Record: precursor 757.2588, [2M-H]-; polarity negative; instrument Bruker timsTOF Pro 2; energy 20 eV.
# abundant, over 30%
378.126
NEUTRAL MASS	379.1332
FORMULA	C21H18FN3O3
PRECURSOR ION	C42H35F2N6O6-
FRAGMENTS	378.126 C21H17FN3O3-
